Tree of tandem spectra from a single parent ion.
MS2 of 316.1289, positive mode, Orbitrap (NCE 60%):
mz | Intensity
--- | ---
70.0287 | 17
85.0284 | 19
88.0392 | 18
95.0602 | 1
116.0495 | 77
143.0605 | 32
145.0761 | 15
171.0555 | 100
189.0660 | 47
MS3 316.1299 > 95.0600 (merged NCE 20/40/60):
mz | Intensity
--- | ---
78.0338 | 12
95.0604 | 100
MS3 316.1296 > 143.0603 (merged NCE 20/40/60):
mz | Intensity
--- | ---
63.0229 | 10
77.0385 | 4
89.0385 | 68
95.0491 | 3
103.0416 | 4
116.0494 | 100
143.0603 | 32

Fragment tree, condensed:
C16H18N3O4+ -(C7H11NO4)-> C9H7N2+
So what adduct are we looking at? [M+H]+. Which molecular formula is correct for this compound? C16H17N3O4. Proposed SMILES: O=C(O)CC1CN(C(=O)c2cncn2-c2ccccc2)CCO1.
